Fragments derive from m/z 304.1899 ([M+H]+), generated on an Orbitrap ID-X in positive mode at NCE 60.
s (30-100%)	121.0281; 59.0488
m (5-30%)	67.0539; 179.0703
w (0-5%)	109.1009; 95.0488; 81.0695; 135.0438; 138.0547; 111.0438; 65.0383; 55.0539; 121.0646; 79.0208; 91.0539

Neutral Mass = 303.1834
Precursor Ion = C18H26NO3+
Fragments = 121.0281 C7H5O2+; 67.0539 C5H7+; 59.0488 C3H7O+
Formula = C18H25NO3
Rdbe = 7
Groups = amide, methoxy, benzene ring
Smiles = COCCOc1ccc(C(=O)NCCC2=CCCCC2)cc1
Name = N-[2-(1-cyclohexen-1-yl)ethyl]-4-(2-methoxyethoxy)benzamide
